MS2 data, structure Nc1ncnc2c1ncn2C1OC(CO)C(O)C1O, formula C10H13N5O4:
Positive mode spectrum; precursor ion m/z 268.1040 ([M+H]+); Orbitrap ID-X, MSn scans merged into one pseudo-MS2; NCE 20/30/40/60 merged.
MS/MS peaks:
MINOR, <5%	67.029 65.013 94.040
INTERMEDIATE, 5-30%	119.035 92.024 137.046 268.104
DOMINANT, >30%	136.061
